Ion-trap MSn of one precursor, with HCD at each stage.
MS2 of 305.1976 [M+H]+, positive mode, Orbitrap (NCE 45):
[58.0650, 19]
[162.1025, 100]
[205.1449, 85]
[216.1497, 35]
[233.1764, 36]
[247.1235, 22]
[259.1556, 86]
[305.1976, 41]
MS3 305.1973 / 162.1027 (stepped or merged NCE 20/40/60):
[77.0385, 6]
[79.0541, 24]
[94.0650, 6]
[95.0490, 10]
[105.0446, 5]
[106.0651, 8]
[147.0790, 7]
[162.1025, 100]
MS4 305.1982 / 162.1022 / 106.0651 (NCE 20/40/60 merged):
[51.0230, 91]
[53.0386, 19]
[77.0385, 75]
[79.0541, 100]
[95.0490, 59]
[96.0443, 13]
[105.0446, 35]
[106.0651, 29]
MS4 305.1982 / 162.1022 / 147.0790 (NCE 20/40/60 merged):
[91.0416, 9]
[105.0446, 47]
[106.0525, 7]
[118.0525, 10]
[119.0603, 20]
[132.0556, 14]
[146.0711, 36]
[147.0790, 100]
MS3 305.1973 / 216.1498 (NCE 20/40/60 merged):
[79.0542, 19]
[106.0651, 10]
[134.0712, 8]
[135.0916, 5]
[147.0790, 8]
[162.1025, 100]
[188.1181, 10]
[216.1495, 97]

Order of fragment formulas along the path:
C16H25N4O2+, minus C7H13NO2 gives C9H12N3+, minus C2H4N2 gives C7H8N+
C16H25N4O2+, minus C7H13NO2 gives C9H12N3+, minus CH3 gives C8H9N3+
C16H25N4O2+, minus C3H7NO2 gives C13H18N3+
Formula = C16H24N4O2
Smiles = c1nc2c(c(N3CCC(NC(=O)OCC)CC3)n1)CCCC2
